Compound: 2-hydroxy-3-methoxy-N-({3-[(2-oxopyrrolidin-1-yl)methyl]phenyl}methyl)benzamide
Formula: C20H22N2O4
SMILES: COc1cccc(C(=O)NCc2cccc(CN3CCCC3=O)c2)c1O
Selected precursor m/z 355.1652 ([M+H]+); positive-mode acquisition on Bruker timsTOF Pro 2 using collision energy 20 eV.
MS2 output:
mz: 188.1076, h: 1.00
mz: 151.0395, h: 0.54
mz: 355.1652, h: 0.30
mz: 205.1340, h: 0.27
mz: 105.0699, h: 0.13
mz: 270.1126, h: 0.11
mz: 338.1390, h: 0.05
mz: 231.1128, h: 0.04
Collision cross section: 179.2
